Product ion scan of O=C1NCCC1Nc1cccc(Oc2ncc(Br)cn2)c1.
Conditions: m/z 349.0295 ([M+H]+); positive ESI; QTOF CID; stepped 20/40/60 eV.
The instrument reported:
91.055 13
117.059 15 C8H7N+
118.067 8 C8H8N+
158.071 11 C9H8N3+
170.047 10
186.067 14 C10H8N3O+
292.008 100
349.031 14 C14H14BrN4O2+
